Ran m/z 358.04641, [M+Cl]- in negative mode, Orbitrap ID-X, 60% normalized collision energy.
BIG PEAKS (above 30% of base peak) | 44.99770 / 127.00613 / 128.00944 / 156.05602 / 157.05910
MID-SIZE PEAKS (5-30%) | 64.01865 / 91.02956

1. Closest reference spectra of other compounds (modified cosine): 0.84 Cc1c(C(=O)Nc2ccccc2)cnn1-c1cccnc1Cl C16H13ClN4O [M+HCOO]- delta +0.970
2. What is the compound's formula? C16H12F3NO3
3. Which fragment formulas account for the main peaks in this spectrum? 127.00613 C8HNO-, 44.99770 CHO2-
4. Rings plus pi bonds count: 10
5. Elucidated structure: O=C(NCc1cccc(C(F)(F)F)c1)c1ccc2c(c1)OCO2
